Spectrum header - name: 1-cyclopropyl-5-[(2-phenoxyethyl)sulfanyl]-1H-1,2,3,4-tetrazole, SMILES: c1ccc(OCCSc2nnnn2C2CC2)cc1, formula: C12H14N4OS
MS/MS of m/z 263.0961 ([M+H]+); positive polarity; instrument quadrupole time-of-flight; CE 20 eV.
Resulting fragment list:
77.0388|64 = C6H5+, 81.0449|100, 86.0063|152,
88.0218|78, 93.0701|148 = C7H9+, 109.0510|100 = C4H5N4+,
113.0172|127, 121.0652|999 = C8H9O+, 125.0059|168,
153.0371|193 = C8H9OS+, 220.0797|178, 263.0967|300 = C12H15N4OS+
